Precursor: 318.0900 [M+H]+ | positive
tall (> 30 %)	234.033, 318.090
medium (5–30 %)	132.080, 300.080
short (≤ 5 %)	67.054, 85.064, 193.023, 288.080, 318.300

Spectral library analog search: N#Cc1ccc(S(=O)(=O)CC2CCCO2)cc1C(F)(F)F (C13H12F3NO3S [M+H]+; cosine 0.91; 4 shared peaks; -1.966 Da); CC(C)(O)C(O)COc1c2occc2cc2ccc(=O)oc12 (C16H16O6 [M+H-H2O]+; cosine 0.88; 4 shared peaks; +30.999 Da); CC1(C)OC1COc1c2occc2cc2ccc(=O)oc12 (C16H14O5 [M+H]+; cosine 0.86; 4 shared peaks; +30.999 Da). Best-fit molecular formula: C15H15N3O3S. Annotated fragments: 300.080 C15H14N3O2S+; 234.033 C10H8N3O2S+; 85.064 C5H9O+; 67.054 C5H7+. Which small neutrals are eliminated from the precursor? H2O (water) to 300.080. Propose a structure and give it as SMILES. n1(C)c(=O)n(CC2CCCO2)c(=O)c2c3cccnc3sc21. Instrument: Orbitrap ID-X. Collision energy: 20% (normalized).
